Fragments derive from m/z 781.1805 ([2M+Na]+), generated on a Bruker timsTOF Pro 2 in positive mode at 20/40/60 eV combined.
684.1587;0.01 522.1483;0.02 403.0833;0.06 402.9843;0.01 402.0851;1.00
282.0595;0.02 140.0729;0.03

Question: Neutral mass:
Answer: 379.0950
Question: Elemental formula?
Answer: C15H17N5O5S
Question: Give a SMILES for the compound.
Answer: CCc1noc(C2CC(O)CN2S(=O)(=O)c2ccc3[nH]c(=O)[nH]c3c2)n1
